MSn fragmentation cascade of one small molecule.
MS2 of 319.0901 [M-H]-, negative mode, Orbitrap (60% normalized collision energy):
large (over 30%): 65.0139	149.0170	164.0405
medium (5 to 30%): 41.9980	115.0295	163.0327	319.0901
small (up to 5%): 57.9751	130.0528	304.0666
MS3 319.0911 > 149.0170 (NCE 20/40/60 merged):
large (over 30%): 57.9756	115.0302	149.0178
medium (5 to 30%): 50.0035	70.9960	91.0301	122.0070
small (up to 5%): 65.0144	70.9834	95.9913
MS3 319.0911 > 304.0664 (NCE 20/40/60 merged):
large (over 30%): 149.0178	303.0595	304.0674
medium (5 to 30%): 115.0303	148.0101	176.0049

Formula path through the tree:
C19H15N2OS- -(C12H10O)-> C7H5N2S-
C19H15N2OS- -(CH3)-> C18H12N2OS-
Formula: C19H16N2OS
Name: N-(3-cyano-4-ethyl-5-methylthiophen-2-yl)naphthalene-1-carboxamide
Smiles: CCc1c(C)sc(NC(=O)c2cccc3ccccc23)c1C#N
